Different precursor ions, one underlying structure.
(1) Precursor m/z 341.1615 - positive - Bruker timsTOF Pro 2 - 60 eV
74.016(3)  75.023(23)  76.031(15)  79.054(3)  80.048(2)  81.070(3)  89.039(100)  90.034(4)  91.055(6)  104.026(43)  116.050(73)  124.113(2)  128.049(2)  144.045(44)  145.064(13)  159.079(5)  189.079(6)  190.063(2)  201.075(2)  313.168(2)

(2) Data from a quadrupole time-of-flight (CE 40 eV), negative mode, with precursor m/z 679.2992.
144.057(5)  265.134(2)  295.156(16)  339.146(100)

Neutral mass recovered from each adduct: 340.1542 from 341.1615 as [M+H]+, 340.1532 from 679.2992 as [2M-H]-.
FORMULA	C18H20N4O3
FRAGMENTS	from the [M+H]+ precursor, 189.079 C9H9N4O+; 144.045 C9H6NO+; 89.039 C7H5+; 76.031 C6H4+; 75.023 C6H3+
SMILES	O=C(O)C1CC2CCCCC2N1C(=O)c1ccc(-n2ccnn2)cc1
